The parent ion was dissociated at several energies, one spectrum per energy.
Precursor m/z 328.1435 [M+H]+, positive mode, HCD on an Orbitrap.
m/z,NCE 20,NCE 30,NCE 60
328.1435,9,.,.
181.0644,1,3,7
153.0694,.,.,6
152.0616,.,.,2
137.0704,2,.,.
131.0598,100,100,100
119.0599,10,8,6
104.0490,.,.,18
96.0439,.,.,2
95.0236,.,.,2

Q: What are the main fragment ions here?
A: 131.0598 C8H7N2+, 119.0599 C7H7N2+, 104.0490 C7H6N+
Q: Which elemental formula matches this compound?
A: C21H17N3O
Q: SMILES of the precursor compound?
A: c1cc(C(=O)NCc2cnn3ccccc23)ccc1-c1ccccc1
